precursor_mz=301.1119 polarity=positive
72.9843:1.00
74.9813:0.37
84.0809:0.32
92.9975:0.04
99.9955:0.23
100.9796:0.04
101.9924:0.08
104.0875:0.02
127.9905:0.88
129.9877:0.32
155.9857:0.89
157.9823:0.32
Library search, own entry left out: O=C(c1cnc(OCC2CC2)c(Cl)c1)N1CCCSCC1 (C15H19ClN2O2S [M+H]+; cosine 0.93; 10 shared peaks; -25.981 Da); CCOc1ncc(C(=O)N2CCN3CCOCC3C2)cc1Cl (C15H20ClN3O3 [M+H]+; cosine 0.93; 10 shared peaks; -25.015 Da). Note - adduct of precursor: [M+H]+. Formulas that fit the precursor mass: C14H18ClFN2O2 (+1.8 ppm), C9H19Cl2FN6 (+4.6 ppm), C9H21ClN4O3S (+7.8 ppm), C11H22ClFN2O2S (-9.4 ppm); 41 CHNOPSFCl formulas within 10 ppm. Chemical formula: C14H18ClFN2O2. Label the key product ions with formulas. 155.9857 C6H3ClNO2+, 84.0809 C5H10N+. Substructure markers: 84.0809 = tetrahydropyridinium (piperidine type). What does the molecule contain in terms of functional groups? amide, pyridine, piperidine, aryl chloride. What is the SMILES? CC(C)Oc1ncc(C(=O)N2CCCC(F)C2)cc1Cl. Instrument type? Bruker timsTOF Pro 2. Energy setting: 60 eV. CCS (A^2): 171.7.
